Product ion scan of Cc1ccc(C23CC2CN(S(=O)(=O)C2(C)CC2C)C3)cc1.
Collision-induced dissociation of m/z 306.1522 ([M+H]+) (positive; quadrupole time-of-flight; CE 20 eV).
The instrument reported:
abundant [>30%]	157.1012 [C12H13+] 174.1283 [C12H16N+] 172.1126 [C12H14N+] 162.0589 [C6H12NO2S+] 173.1200 [C12H15N+]
less abundant [5-30%]	69.0708 [C5H9+] 242.1908 201.1518
